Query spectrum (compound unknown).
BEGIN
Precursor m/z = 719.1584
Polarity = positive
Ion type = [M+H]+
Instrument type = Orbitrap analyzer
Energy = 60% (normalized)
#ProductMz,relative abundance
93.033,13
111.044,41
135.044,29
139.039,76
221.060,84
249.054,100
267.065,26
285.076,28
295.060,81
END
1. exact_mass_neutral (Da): 718.1534
2. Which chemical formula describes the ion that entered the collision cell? C36H31O16+
3. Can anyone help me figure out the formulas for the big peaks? 295.060 C17H11O5+; 249.054 C16H9O3+; 221.060 C15H9O2+; 135.044 C8H7O2+; 111.044 C6H7O2+
4. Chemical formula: C36H30O16
5. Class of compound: Lignans, neolignans and related compounds > Aryltetralin lignans
6. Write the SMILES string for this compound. O=C(OC(Cc1ccc(O)c(O)c1)C(=O)O)C1=Cc2cc(O)c(O)cc2C(c2ccc(O)c(O)c2)C1C(=O)OC(Cc1ccc(O)c(O)c1)C(=O)O
7. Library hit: Rabdosiin
8. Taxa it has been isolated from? Arnebia euchroma, Salvia yunnanensis and 2 more
